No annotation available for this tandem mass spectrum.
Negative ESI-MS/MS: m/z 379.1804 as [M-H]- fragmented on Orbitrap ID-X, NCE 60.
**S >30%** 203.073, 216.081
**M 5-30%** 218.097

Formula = C26H24N2O
Rdbe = 16
Class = Organoheterocyclic compounds > Quinolines and derivatives > Phenylquinolines
Smiles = C(C)C(NC(=O)c1c(C)c(-c2ccccc2)nc2ccccc12)c1ccccc1
